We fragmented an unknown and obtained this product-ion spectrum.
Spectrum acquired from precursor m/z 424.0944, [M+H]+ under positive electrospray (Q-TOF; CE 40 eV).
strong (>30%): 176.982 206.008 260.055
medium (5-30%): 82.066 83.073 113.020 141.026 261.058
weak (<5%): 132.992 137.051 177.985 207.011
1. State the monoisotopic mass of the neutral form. 423.0864
2. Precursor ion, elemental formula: C19H17F3N3O3S+
3. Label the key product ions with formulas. 260.055 C11H12F2NO2S+, 206.008 C7H6F2NO2S+, 176.982 C6H3F2O2S+
4. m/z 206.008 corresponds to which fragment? C7H6F2NO2S+
5. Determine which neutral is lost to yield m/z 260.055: C8H5FN2O
6. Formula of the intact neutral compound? C19H16F3N3O3S
7. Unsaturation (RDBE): 12
8. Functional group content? sulfonamide; benzene ring; piperidine; aryl fluoride
9. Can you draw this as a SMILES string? c1cc(-c2noc(C3CCCN(S(=O)(=O)c4cc(F)cc(F)c4)C3)n2)ccc1F
